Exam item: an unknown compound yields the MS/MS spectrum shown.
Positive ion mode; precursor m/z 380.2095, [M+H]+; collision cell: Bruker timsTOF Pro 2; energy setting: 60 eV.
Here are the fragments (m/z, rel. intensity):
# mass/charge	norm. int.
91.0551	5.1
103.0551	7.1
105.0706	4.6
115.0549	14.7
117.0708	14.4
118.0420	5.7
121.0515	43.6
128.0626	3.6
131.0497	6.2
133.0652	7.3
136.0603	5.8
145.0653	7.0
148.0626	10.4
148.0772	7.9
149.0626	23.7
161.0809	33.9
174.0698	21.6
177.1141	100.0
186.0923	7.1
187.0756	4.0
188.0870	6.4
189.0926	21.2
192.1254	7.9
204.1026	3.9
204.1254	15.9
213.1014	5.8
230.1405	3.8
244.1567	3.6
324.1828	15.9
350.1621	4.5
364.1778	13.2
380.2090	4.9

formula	C21H25N5O2
smiles	c1(N2CCCC2c2ccc3c(c2)OCCO3)ccc2nnc(C(C)(C)C)n2n1
